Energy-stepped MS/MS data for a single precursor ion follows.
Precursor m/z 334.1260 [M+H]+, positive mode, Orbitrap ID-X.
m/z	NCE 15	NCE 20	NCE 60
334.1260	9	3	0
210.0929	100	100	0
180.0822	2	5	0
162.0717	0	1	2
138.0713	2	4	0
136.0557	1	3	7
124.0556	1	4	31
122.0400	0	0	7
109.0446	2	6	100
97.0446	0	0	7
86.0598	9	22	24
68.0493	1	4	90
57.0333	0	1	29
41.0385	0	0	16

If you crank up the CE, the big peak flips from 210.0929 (C11H13FNO2+) to 109.0446 (C7H6F+).
- Exercise: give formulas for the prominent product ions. 210.0929 C11H13FNO2+, 124.0556 C7H7FN+, 109.0446 C7H6F+, 86.0598 C4H8NO+, 68.0493 C4H6N+, 57.0333 C3H5O+, 41.0385 C3H5+
- Which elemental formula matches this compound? C18H17F2NO3
- Inferred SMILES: c1cc(C2OCC3(CO)COC(c4ccc(F)cc4)N23)ccc1F
